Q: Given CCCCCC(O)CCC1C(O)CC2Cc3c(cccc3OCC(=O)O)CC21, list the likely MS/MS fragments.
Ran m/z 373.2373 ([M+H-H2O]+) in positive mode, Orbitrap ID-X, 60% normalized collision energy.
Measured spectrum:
Abundant (>30%) at m/z 55.0540 [C4H7+], 67.0539 [C5H7+], 81.0696 [C6H9+], 95.0852 [C7H11+], 107.0488 [C7H7O+], 128.0618 [C10H8+], 129.0696 [C10H9+], 131.0489 [C9H7O+], 141.0696 [C11H9+], 145.0645 [C10H9O+], 156.0566 [C11H8O+], 157.0645 [C11H9O+], 165.0697 [C13H9+], 169.0647 [C12H9O+], 171.0803 [C12H11O+], 197.0959 [C14H13O+], 215.0703 [C13H11O3+].
Less abundant (5-30%) at m/z 79.0539 [C6H7+], 183.0803 [C13H11O+], 203.0701 [C12H11O3+].
